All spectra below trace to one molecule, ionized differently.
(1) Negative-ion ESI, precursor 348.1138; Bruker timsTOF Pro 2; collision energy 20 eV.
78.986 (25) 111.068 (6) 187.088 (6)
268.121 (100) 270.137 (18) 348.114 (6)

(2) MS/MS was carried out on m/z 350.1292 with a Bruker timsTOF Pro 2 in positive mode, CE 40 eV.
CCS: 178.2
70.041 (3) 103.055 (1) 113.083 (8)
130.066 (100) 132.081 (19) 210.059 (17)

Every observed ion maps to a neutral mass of 349.1211 from 348.1138 as [M-H]-, 349.1219 from 350.1292 as [M+H]+.
Chemical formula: C15H19N5O3S. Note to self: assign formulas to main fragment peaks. from the [M-H]- precursor, 270.137 C14H16N5O-; 268.121 C14H14N5O-; 187.088 C11H11N2O-; 111.068 C4H7N4-; 78.986 CH3O2S-. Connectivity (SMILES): CN(Cc1nnc[nH]1)C(=O)C1Cc2ccccc2CN1S(C)(=O)=O.
